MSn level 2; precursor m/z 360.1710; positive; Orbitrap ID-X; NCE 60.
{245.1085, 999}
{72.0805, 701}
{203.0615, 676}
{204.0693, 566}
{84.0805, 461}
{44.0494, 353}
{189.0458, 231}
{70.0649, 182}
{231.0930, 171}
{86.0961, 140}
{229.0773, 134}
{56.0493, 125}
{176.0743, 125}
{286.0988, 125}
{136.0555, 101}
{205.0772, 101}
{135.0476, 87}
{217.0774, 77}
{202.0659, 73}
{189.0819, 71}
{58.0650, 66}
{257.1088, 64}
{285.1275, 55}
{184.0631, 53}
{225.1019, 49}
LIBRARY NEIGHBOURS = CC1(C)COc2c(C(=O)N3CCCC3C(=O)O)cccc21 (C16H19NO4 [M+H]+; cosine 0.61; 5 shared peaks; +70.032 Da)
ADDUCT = [M+H]+
NEUTRAL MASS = 359.1645
FORMULA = C19H22FN3O3
PRECURSOR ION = C19H23FN3O3+
RDBE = 10
CLASS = Quinolines and derivatives / Quinoline carboxylic acids
SMILES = C1CC1n1cc(C(=O)O)c(=O)c2cc(F)c(N3CCN(CC)CC3)cc21
NAME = Enrofloxacin
